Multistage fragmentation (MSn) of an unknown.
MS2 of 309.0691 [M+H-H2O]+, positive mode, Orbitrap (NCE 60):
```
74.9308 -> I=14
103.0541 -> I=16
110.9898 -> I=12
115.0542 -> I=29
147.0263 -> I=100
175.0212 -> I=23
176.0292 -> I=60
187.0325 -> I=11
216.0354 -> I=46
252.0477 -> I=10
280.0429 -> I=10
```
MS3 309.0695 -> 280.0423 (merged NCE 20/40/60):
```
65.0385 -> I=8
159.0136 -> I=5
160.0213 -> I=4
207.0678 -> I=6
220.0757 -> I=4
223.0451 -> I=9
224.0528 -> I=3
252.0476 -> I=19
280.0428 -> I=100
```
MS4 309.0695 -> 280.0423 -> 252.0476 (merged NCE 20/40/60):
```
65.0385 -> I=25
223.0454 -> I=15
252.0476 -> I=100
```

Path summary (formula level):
C17H13N2O2S+ -(CH3N)-> C16H10NO2S+ -(CO)-> C15H10NOS+
{"formula": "C17H14N2O3S", "smiles": "OC(CNc1nc2ccccc2o1)c1ccc(-c2ccco2)s1"}
